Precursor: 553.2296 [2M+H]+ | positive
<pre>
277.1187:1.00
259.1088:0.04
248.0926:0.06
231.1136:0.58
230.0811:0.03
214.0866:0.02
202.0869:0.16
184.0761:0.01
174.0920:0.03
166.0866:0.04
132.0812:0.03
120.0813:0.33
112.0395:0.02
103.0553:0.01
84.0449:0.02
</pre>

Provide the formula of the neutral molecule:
C14H16N2O4
Product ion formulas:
277.1187 C14H17N2O4+; 248.0926 C13H14NO4+; 231.1136 C13H15N2O2+; 202.0869 C12H12NO2+; 120.0813 C8H10N+
Substructure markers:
120.0813 = phenylalanine immonium
Structure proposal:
O=C1CC(C(=O)NC(Cc2ccccc2)C(=O)O)CN1
MS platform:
Bruker timsTOF Pro 2
Energy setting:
stepped 20/40/60 eV
Collision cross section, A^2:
225.1
